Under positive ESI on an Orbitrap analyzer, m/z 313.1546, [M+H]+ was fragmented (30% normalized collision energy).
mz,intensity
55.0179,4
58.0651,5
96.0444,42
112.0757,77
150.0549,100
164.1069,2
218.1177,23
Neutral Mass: 312.1474
Candidate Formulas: C18H20N2O3 (-0.2 ppm), C10H22ClFN6O2 (-1.1 ppm), C12H26Cl2N4O (-3.3 ppm); 18 CHNOPSFCl formulas within 5 ppm
Formula: C18H20N2O3
Precursor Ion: C18H21N2O3+
Fragments: 150.0549 C8H8NO2+, 112.0757 C6H10NO+, 96.0444 C5H6NO+
Smiles: c1ccn(CCC(=O)N2Cc3ccccc3OC(C)C2)c(=O)c1
